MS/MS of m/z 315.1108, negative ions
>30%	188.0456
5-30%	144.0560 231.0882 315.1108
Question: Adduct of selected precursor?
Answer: [M-H]-
Question: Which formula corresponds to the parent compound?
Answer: C15H16N4O4
Question: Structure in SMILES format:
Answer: O=C(O)CC1CN(C(=O)c2ccc(-n3cncn3)cc2)CCO1
Question: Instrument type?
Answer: Bruker timsTOF Pro 2
Question: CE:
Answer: 20 eV
Question: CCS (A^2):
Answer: 180.3
